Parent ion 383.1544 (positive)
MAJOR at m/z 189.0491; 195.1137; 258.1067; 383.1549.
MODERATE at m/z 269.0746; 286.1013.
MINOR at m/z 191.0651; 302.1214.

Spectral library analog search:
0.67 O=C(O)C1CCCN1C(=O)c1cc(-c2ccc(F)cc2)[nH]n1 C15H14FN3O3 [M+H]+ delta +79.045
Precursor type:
[M+H]+
Mass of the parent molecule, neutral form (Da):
382.1463
Assigned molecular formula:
C20H22N4O2S
Determine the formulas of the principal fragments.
286.1013 C15H16N3OS+; 269.0746 C15H13N2OS+; 258.1067 C14H16N3S+; 195.1137 C10H15N2O2+; 189.0491 C10H9N2S+
Resolved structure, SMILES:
O=C(NCc1ccco1)C1CCCN1Cc1csc(Nc2ccccc2)n1
Which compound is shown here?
N-[(furan-2-yl)methyl]-1-{[2-(phenylamino)-1,3-thiazol-4-yl]methyl}pyrrolidine-2-carboxamide
Instrument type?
Bruker timsTOF Pro 2
CE:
20 eV
Collision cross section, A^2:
192.7
